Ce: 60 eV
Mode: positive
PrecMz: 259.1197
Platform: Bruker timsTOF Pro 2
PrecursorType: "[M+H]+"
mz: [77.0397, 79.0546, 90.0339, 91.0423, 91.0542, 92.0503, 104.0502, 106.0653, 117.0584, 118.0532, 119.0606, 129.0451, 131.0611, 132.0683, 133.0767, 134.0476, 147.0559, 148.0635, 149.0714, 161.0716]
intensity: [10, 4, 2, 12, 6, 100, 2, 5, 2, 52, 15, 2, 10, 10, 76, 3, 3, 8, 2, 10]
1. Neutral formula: C13H14N4O2
2. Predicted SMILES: CCc1nc(Cn2c(=O)n(C)c3ccccc32)no1
